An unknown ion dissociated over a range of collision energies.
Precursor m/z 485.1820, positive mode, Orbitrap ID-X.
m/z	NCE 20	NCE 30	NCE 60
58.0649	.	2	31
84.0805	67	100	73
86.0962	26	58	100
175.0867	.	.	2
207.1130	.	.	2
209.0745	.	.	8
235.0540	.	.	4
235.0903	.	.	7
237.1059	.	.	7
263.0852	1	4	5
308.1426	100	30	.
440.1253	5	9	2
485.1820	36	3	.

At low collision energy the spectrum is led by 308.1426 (C15H22N3O2S+); at high energy, 86.0962 (C5H12N+) takes over.
- Name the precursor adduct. [M+H]+
- Product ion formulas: 308.1426 C15H22N3O2S+, 86.0962 C5H12N+, 84.0805 C5H10N+, 58.0649 C3H8N+
- Formula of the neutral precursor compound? C22H27F3N4O3S
- Structure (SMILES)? CN(C)CCCn1c2c(c(SCC(=O)Nc3ccc(OC(F)(F)F)cc3)nc1=O)CCCC2
